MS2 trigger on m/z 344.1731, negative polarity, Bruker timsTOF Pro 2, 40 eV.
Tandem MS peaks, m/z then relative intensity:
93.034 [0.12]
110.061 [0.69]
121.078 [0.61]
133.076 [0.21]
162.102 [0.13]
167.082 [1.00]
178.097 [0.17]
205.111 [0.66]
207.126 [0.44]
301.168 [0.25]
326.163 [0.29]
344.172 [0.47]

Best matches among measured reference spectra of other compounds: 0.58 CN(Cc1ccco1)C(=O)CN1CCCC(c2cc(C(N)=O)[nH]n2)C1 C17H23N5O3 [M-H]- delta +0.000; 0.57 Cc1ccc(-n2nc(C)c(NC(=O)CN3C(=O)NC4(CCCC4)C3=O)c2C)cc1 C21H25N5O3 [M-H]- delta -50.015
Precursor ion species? [M-H]-
Mass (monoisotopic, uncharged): 345.1801
Candidate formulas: C17H23N5O3 (+0.8 ppm), C12H29FN3O5P (-7.3 ppm), C12H29F2N5S2 (-8.3 ppm), C14H27N5O3S (-8.9 ppm); 37 CHNOPSFCl formulas within 10 ppm
What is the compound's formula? C17H23N5O3
SMILES: CC(NC(=O)CN1CCCC(c2cc(C(N)=O)[nH]n2)C1)c1ccco1
